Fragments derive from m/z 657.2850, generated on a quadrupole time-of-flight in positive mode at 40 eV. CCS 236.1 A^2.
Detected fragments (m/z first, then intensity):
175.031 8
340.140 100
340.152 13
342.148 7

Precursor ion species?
[2M+Na]+
Enter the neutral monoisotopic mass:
317.1488
Empirical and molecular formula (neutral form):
C15H19N5O3
Composition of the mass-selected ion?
C30H38N10NaO6+
